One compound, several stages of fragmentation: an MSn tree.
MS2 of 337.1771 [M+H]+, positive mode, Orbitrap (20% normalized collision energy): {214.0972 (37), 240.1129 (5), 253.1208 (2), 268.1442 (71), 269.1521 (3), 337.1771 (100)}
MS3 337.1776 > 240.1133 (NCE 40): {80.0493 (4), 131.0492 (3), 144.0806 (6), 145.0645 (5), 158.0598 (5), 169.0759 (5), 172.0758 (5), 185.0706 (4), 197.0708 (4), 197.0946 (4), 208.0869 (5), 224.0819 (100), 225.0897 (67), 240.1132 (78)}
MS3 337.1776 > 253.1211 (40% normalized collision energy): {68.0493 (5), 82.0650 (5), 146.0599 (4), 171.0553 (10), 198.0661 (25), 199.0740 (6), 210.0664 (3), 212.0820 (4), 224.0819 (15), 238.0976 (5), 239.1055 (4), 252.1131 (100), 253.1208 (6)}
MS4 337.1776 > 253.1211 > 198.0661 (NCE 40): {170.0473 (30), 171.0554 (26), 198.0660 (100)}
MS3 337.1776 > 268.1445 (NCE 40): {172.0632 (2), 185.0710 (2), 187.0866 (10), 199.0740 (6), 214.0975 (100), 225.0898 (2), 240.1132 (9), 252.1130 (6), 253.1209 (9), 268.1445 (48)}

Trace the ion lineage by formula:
C18H21N6O+ -(C4H7N3)-> C14H14N3O+
C18H21N6O+ -(C3H6N3)-> C15H15N3O+ -(C4H7)-> C11H8N3O+
C18H21N6O+ -(C2H3N3)-> C16H18N3O+
Question: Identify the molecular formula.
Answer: C18H20N6O
Question: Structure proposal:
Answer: COc1ccccc1-c1ccc(N2CCC(n3ccnn3)CC2)nn1
